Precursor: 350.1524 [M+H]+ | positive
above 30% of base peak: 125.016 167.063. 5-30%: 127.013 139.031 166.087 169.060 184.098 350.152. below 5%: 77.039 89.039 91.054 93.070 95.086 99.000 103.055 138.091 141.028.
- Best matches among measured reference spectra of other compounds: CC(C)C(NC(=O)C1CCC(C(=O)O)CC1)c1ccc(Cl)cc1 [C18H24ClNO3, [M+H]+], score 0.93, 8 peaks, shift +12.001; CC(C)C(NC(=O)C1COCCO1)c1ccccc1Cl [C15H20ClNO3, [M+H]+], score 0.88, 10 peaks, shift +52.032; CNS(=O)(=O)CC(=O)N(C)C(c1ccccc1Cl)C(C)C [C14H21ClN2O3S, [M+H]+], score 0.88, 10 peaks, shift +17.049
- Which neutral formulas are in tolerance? C19H24ClNO3 (+1.9 ppm), C11H22F3N3O6 (-2.7 ppm), C11H21FN7O3P (+6.8 ppm); 62 CHNOPSFCl formulas within 10 ppm
- Molecular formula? C19H24ClNO3
- Which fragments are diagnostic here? 125.016 = chlorobenzyl
- What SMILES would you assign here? CC(C)C(NC(=O)C1CC2(CC(C(=O)O)C2)C1)c1ccc(Cl)cc1
- MS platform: Bruker timsTOF Pro 2
- Energy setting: stepped 20/40/60 eV
- Collision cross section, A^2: 189.7
